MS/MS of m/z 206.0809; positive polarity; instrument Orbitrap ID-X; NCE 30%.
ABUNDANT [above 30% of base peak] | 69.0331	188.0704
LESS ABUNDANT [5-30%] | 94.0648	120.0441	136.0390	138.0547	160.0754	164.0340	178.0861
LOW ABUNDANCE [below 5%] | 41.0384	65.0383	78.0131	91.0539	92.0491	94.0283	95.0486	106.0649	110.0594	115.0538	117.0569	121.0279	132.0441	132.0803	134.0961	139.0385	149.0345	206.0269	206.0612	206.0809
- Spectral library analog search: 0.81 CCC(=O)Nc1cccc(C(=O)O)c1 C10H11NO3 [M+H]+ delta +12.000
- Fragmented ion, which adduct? [M+H]+
- Elemental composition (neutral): C11H11NO3
- Peak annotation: 188.0704 C11H10NO2+; 164.0340 C8H6NO3+; 136.0390 C7H6NO2+; 94.0648 C6H8N+; 69.0331 C4H5O+
- Inferred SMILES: O=C(O)c1cccc(NC(=O)C2CC2)c1
- Proper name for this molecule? 3-[(cyclopropylcarbonyl)amino]benzoic acid
